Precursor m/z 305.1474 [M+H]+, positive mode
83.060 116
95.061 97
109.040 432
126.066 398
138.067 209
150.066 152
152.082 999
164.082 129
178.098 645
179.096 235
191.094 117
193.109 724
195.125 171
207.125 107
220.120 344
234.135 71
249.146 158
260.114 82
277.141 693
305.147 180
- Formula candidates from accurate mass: C7H19F3N8S (-1.4 ppm), C12H16N8O2 (+1.6 ppm), C11H20F4N2O3 (-2.9 ppm), C13H24ClF3O2 (-5.2 ppm); 30 CHNOPSFCl formulas within 10 ppm
- Suggest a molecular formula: C12H16N8O2
- Peak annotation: 193.109 C9H13N4O+; 178.098 C9H12N3O+; 152.082 C7H10N3O+; 126.066 C5H8N3O+; 109.040 C5H5N2O+
- Product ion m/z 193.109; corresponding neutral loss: C3H4N4O
- Can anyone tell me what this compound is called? 1-[4-(4-methoxypyrimidin-2-yl)piperazin-1-yl]-2-(1H-1,2,3,4-tetrazol-1-yl)ethan-1-one
- Give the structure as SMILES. COc1ccnc(N2CCN(C(=O)Cn3cnnn3)CC2)n1
- MS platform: Bruker timsTOF Pro 2
- Energy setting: stepped 20/40/60 eV
- Collision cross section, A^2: 159.7
